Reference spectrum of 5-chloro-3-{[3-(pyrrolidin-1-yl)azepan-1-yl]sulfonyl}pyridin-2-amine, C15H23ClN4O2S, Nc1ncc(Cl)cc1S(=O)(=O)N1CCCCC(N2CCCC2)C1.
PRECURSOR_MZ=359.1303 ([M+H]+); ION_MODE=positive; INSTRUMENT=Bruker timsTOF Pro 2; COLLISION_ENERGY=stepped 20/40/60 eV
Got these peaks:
**Large** 288.0574 [C11H15ClN3O2S+], 359.1305 [C15H24ClN4O2S+]
**Medium** 96.0813 [C6H10N+], 98.0971 [C6H12N+], 127.0067, 190.9684 [C5H4ClN2O2S+], 219.9949, 234.0102
**Small** 84.0813 [C5H10N+], 92.0376 [C5H4N2+], 99.9955, 141.0222
